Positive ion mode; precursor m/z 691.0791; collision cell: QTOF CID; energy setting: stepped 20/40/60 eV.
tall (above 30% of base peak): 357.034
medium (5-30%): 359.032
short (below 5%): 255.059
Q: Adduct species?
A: [2M+Na]+
Q: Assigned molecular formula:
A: C15H14N2O3S2
Q: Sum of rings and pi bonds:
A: 10
